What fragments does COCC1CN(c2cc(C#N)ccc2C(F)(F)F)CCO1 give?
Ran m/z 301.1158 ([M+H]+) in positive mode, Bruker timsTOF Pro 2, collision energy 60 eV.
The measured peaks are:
# +++ [over 30%]
125.020 [C7H3F2+], 152.031 [C8H4F2N+], 170.022 [C8H3F3N+]
# ++ [5 to 30%]
132.025 [C8H3FN+], 153.039 [C8H5F2N+], 155.061 [C10H7N2+], 158.041, 159.036, 173.051 [C10H6FN2+], 177.026 [C9H3F2N2+], 179.042 [C9H5F2N2+], 197.034
# + [up to 5%]
102.035, 126.034 [C9H4N+], 134.041, 143.061 [C9H7N2+], 165.045 [C11H5N2+], 184.039 [C11H6NO2+], 185.050 [C11H6FN2+], 191.042 [C10H5F2N2+]
